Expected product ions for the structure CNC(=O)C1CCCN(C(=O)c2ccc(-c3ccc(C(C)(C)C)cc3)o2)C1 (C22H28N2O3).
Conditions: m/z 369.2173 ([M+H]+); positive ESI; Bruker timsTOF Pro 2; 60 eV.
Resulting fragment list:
Product m/z	abundance
171.1174	1000
156.0938	516
84.0809	228
227.1073	195
141.0701	130
112.0758	40
128.0624	29
155.0856	24
184.0887	22
Collision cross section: 201.8
